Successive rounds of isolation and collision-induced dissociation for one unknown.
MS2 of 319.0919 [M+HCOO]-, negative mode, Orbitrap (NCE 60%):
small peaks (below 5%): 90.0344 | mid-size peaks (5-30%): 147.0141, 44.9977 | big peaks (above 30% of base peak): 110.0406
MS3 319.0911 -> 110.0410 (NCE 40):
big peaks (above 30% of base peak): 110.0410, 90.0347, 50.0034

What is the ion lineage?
C16H16FN2O2S- -(C10H11NO2S)-> C6H5FN-
Formula: C15H15FN2S
Smiles: CC(NC(=S)Nc1ccc(F)cc1)c1ccccc1
Name: N-(4-fluorophenyl)-N'-(1-phenylethyl)thiourea
